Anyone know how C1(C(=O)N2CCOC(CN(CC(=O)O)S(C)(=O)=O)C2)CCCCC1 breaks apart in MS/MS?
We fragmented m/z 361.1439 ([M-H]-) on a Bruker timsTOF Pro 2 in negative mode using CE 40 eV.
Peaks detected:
	[63.9625,0.10] = O2S-
	[78.9859,0.41] = CH3O2S-
	[93.9960,0.03] = CH4NO2S-
	[108.0131,0.06] = C2H6NO2S-
	[127.0759,0.06] = C7H11O2-
	[168.1032,0.11] = C9H14NO2-
	[170.1185,0.20] = C9H16NO2-
	[173.0928,0.07] = C7H13N2O3-
	[283.1674,1.00] = C14H23N2O4-
CCS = 180.3
